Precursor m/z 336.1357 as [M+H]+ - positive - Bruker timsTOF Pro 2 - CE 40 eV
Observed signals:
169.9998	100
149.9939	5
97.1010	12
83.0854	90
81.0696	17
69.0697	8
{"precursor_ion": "C14H21F3N3OS+", "formula": "C14H20F3N3OS", "rdbe": "5", "groups": "amide, trifluoromethyl", "smiles": "CC(C)(C)C1CCC(C(=O)Nc2nnc(C(F)(F)F)s2)CC1"}
